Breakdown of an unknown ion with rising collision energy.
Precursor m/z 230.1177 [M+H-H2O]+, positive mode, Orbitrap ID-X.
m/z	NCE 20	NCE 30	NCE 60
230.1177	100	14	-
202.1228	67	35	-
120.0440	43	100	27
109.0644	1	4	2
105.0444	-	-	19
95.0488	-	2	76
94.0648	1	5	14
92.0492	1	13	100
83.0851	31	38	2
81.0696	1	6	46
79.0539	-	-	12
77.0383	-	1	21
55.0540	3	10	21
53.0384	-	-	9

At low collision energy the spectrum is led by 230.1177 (C14H16NO2+); at high energy, 92.0492 (C6H6N+) takes over.
fragments	202.1228 C13H16NO+, 120.0440 C7H6NO+, 95.0488 C6H7O+, 94.0648 C6H8N+, 92.0492 C6H6N+, 83.0851 C6H11+, 81.0696 C6H9+, 79.0539 C6H7+
formula	C14H17NO3
smiles	O=C(O)C1CCCCC1C(=O)Nc1ccccc1
